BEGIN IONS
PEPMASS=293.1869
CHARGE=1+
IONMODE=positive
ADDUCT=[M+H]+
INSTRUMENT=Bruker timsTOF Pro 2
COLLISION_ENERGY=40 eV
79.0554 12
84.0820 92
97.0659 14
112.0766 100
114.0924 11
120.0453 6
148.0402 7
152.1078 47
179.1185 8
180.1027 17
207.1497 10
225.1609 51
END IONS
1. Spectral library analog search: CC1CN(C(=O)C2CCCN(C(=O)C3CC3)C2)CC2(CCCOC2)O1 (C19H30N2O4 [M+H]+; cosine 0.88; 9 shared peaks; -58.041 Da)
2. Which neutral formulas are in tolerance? C15H29ClO3 (-3.1 ppm), C16H24N2O3 (+3.2 ppm), C14H26F2N2S (+3.9 ppm), C14H21FN6 (-5.3 ppm), C11H25ClN6O (+6.1 ppm); 14 CHNOPSFCl formulas within 10 ppm
3. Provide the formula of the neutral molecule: C16H24N2O3
4. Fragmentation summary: 225.1609 C12H21N2O2+, 180.1027 C10H14NO2+, 152.1078 C9H14NO+, 112.0766 C6H10NO+, 84.0820 C5H10N+
5. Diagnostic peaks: 84.0820 = tetrahydropyridinium (piperidine type)
6. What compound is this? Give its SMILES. O=C(NC1CC2CCC1O2)C1CCCN(C(=O)C2CC2)C1
